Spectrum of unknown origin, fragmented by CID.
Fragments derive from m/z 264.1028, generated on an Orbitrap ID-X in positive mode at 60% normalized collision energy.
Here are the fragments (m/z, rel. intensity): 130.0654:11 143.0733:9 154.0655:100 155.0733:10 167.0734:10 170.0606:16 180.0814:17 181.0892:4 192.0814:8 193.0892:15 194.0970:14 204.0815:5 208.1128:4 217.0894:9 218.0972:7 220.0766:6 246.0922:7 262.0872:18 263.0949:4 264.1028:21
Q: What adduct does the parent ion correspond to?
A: [M+H]+
Q: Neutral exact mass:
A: 263.0946
Q: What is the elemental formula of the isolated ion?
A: C17H14NO2+
Q: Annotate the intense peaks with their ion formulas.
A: 155.0733 C11H9N+; 154.0655 C11H8N+; 130.0654 C9H8N+
Q: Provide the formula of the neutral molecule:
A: C17H13NO2
Q: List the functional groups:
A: phenol; benzene ring; pyridine
Q: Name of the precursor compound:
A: RV01
Q: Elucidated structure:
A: Oc1cc(O)cc(C=Cc2ccnc3ccccc23)c1
